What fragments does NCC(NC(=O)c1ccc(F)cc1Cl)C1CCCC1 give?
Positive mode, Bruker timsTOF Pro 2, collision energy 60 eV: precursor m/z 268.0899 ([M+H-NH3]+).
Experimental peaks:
strong (>30%): 128.9908
medium (5-30%): 156.9860 108.9837 79.0550
weak (<5%): 148.0278 108.9971 74.0148
Collision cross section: 154.8
